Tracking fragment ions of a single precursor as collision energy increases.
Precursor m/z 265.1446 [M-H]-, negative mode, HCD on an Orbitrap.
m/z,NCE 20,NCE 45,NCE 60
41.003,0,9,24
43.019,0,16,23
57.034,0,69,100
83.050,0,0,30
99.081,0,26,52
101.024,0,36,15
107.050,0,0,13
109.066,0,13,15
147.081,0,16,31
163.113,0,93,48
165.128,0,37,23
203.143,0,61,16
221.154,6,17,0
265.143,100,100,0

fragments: 221.154 C14H21O2-; 203.143 C14H19O-; 165.128 C11H17O-; 163.113 C11H15O-; 147.081 C10H11O-; 109.066 C7H9O-; 107.050 C7H7O-; 101.024 C4H5O3-
formula: C15H22O4
smiles: CC1C(=O)CC2C3C(O)CC(C(=O)O)C12CC3(C)C
